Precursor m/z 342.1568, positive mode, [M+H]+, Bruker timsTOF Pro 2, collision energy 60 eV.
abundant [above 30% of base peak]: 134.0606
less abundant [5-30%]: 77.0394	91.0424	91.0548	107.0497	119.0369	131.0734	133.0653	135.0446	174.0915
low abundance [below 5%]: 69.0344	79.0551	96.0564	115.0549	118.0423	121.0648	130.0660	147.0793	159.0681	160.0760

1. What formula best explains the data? C17H19N5O3
2. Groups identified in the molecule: amide; methoxy; benzene ring
3. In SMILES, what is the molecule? COc1ccc(-c2nc(CCNC(=O)C(C)n3cncn3)co2)cc1
